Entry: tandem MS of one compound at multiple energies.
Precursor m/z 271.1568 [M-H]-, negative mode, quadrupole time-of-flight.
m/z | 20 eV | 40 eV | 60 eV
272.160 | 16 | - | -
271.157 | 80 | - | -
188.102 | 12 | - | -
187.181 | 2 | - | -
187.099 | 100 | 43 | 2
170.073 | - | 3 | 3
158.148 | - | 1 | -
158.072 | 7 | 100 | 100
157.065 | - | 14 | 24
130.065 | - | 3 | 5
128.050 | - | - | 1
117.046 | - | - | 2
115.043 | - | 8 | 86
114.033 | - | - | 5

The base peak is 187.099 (C10H11N4-) when the collision energy is low and 158.072 (C9H8N3-) when it is high.
{"fragments": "187.099 C10H11N4-, 158.072 C9H8N3-", "formula": "C15H20N4O", "smiles": "n1[nH]c(CCNC(=O)CC(C)C)nc1-c1ccccc1"}
